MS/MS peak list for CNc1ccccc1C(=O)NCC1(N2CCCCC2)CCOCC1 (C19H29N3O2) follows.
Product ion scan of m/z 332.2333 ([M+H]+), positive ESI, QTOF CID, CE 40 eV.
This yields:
134.0607 100
86.0973 8
116.0502 7
106.0660 6
91.0550 3
